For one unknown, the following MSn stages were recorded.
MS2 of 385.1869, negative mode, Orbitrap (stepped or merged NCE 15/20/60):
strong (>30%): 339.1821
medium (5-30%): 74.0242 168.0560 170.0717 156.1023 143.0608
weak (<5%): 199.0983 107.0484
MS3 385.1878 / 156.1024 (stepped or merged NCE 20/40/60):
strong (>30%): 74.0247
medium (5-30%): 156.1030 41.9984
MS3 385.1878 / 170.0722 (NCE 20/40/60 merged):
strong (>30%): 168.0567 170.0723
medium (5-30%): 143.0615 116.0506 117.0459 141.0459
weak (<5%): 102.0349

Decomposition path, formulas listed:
C20H25N4O4-, minus C12H11N3O2 gives C8H14NO2-
C20H25N4O4-, minus C10H17NO4 gives C10H8N3-
ADDUCT	[M+HCOO]-
FORMULA	C19H24N4O2
SMILES	C1CCCCC1OCC(=O)N1CCc2[nH]cnc2C1c1cccnc1
